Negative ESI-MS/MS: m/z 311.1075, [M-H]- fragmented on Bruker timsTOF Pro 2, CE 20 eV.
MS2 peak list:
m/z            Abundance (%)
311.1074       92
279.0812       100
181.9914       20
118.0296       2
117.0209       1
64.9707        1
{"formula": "C14H20N2O4S", "smiles": "COC(=O)Nc1ccc(S(=O)(=O)N2CCC(C)CC2)cc1", "name": "methyl N-{4-[(4-methylpiperidin-1-yl)sulfonyl]phenyl}carbamate"}
